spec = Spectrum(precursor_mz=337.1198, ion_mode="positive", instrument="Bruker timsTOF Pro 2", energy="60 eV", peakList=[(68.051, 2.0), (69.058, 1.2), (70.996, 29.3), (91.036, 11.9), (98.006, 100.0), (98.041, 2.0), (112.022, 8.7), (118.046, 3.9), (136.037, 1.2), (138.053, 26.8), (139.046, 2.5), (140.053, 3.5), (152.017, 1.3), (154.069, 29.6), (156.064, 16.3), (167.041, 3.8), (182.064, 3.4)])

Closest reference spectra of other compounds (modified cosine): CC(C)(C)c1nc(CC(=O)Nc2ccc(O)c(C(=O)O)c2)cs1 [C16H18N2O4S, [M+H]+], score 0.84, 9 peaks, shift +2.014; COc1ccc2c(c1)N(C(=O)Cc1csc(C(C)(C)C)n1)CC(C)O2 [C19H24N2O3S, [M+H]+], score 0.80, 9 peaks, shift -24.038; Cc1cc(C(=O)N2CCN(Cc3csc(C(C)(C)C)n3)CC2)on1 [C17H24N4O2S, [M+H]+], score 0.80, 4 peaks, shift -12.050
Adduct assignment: [M+H]+
Anyone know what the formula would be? C14H19F3N2O2S
Formula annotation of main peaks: 182.064 C9H12NOS+; 156.064 C5H9F3NO+; 154.069 C8H12NS+; 140.053 C7H10NS+; 138.053 C5H7F3N+; 118.046 C5H6F2N+; 91.036 C4H5F2+
Q: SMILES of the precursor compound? CC(C)(C)c1nc(CC(=O)N2CCC(O)(C(F)(F)F)C2)cs1
